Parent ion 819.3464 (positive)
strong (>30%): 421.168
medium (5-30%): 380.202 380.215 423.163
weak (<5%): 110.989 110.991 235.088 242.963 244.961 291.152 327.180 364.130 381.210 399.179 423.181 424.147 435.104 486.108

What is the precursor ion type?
[2M+Na]+
What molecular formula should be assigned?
C21H26N4O2S
RDB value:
11
2D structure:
O=C(c1ccsc1)N1CCCC(C2CCN(C(=O)c3ccnnc3)CC2)CC1
Instrument:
Bruker timsTOF Pro 2
Which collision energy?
60 eV
Collision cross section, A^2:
272.6
